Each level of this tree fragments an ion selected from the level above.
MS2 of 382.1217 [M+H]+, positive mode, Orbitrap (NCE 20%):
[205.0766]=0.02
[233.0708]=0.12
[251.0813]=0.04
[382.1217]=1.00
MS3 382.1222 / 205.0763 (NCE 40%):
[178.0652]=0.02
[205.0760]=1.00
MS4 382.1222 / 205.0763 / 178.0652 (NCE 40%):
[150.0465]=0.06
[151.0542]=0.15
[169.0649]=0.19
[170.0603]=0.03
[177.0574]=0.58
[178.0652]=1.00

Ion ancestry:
C20H20N3O3S+, minus C6H11NO3S gives C14H9N2+, minus CHN gives C13H8N+
{"formula": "C20H19N3O3S", "smiles": "CSCCC(NC(=O)c1cc(-c2ccccn2)nc2ccccc12)C(=O)O"}
